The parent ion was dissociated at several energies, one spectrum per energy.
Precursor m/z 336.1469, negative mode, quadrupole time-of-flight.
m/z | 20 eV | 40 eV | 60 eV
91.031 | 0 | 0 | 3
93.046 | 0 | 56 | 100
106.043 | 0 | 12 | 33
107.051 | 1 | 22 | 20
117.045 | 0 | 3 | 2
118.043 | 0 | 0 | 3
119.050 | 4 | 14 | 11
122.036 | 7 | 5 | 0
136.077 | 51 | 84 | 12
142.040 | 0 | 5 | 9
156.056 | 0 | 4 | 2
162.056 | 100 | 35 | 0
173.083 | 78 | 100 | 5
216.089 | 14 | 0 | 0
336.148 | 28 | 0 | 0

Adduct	[M-H]-
Fragments	216.089 C10H10N5O-; 173.083 C9H9N4-; 162.056 C9H8NO2-; 136.077 C8H10NO-; 119.050 C8H7O-; 107.051 C7H7O-; 106.043 C5H4N3-
Formula	C18H19N5O2
Smiles	Cc1cc(NC(=O)NCCc2cccc(O)c2)n(-c2ccccn2)n1
